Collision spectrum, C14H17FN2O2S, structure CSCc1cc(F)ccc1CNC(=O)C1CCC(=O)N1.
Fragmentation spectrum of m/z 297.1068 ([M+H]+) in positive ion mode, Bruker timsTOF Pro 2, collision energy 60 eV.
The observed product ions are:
77.039:232[C6H5+] 84.045:39[C4H6NO+] 97.045:90[C6H6F+] 103.055:342[C8H7+] 109.045:59[C7H6F+] 123.061:999[C8H8F+] 153.018:61[C8H6FS+]
